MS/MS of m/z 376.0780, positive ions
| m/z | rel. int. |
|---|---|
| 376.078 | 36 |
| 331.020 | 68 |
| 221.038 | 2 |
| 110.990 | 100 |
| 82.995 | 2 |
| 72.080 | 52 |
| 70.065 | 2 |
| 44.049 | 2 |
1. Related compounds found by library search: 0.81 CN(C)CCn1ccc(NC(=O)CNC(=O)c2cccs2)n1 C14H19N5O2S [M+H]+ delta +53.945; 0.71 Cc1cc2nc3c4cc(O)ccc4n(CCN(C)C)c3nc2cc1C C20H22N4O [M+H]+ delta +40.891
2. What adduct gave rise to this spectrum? [M+H]+
3. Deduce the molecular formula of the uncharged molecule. C17H17N3O3S2
4. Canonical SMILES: CN(C)CCN(C(=O)c1cccs1)c1nc2cc3c(cc2s1)OCO3
5. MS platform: Orbitrap ID-X, MSn scans merged into one pseudo-MS2
6. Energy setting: merged NCE 20/30/40/60
